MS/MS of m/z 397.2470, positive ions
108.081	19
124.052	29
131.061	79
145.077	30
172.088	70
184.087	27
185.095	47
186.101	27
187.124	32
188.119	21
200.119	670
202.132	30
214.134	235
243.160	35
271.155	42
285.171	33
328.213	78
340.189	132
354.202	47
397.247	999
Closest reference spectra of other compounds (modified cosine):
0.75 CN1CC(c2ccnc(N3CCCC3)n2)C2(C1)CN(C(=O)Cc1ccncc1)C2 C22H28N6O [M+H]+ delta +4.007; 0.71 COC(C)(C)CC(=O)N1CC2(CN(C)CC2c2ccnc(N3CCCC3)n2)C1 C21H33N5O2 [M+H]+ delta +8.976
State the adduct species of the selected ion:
[M+H]+
Neutral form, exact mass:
396.2386
Give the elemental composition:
C20H28N8O
Fragmentation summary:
340.189 C17H22N7O+; 214.134 C13H16N3+; 200.119 C12H14N3+
Structure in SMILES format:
n1(CCC(=O)N2CC3(CN(C)CC3c3ccnc(N4CCCC4)n3)C2)cncn1
Which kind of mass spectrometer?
Bruker timsTOF Pro 2
Which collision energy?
stepped 20/40/60 eV
Collision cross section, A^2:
194.5
